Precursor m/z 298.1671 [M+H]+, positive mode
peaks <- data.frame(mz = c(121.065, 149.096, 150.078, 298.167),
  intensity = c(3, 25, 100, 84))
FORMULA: C16H19N5O
FRAGMENTS: 150.078 C6H8N5+; 149.096 C10H13O+; 121.065 C8H9O+
SMILES: CCC(Nc1ccc2nnc(C)n2n1)c1ccc(OC)cc1
INSTRUMENT: Bruker timsTOF Pro 2
COLLISION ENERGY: 20 eV
CCS: 175.9
